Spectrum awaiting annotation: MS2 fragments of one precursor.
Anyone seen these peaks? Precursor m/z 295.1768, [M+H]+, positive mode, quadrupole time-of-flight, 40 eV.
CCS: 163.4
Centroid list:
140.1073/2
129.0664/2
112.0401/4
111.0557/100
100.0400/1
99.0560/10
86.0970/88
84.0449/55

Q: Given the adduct [M+H]+, what is the neutral mass? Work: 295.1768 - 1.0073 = 294.1695 Da.
Got 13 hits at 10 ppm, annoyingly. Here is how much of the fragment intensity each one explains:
C14H22N4O3 +1.1 ppm, 100%
C11H23FN4O4 -2.8 ppm, 62%
C8H23N8O2P +4.6 ppm, 100%
C12H19FN8 -7.3 ppm, 94%
C12H21F3N4O +9.4 ppm, 97%
Tied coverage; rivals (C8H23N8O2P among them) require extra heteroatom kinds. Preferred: C14H22N4O3, +1.1 ppm, RDBE 6.
Annotated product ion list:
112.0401 C5H6NO2+, loss of C9H17N3O
111.0557 C5H7N2O+, loss of C9H16N2O2
99.0560 C4H7N2O+, loss of C10H16N2O2
86.0970 C5H12N+, loss of C9H11N3O3
84.0449 C4H6NO+, loss of C10H17N3O2
Pieces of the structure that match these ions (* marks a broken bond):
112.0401 *C(=O)C1CC(=O)N(*)C1
111.0557 *CCc1nc(C)no1
99.0560 *Cc1nc(C)no1
86.0970 *CN(*)CC(C)C
In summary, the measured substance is C(CNC(=O)C1CC(=O)N(CC(C)C)C1)c1nc(C)no1, of composition C14H22N4O3.
